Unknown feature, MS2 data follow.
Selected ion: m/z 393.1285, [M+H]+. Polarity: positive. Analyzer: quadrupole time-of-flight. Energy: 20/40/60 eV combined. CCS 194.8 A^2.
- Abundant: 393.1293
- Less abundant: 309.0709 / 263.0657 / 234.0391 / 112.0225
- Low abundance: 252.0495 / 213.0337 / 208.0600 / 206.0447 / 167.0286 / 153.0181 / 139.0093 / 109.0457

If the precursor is [M+H]+, then M = 393.1285 - 1.0073 = 392.1212 Da.
10 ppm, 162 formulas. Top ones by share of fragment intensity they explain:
C12H21N6O7P +0.7 ppm, 91%
C10H23F2N6O4PS +1.3 ppm, 96%
C19H21FN2O4S +1.6 ppm, 100%
C18H20N2O8 -1.9 ppm, 91%
Fragments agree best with C19H21FN2O4S, which has 10 rings plus double bonds and a +1.6 ppm error.
Annotated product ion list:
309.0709 C14H14FN2O3S+, loss of C5H8O
263.0657 C13H12FN2OS+, loss of C6H10O3
234.0391 C12H9FNOS+, loss of C7H13NO3
153.0181 C7H5O4+, loss of C12H17FN2S
109.0457 C7H6F+, loss of C12H16N2O4S; fluorobenzyl
Which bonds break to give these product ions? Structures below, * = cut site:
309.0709 *N(CC(=O)O)C(=O)c1sc(Cc2ccc(F)cc2)nc1C
263.0657 *CN(*)C(=O)c1sc(Cc2ccc(F)cc2)nc1C
234.0391 *C(=O)c1sc(Cc2ccc(F)cc2)nc1C
109.0457 *Cc1ccc(F)cc1
Which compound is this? 2-(1-{2-[(4-fluorophenyl)methyl]-4-methyl-1,3-thiazol-5-yl}-N-(oxan-4-yl)formamido)acetic acid, C19H21FN2O4S, SMILES Cc1nc(Cc2ccc(F)cc2)sc1C(=O)N(CC(=O)O)C1CCOCC1.
